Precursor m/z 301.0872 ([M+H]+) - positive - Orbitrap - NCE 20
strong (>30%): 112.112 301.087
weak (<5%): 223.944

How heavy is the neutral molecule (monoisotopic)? 300.0796. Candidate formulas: C14H18Cl2N2O (+1.0 ppm), C14H14F2O5 (-3.4 ppm), C10H10F6N4 (-3.5 ppm), C20H12O3 (+4.3 ppm); 30 CHNOPSFCl formulas within 5 ppm. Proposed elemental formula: C14H18Cl2N2O. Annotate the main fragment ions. 112.112 C7H14N+. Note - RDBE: 6. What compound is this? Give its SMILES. O=C(CN1CCCCCC1)Nc1cc(Cl)ccc1Cl.
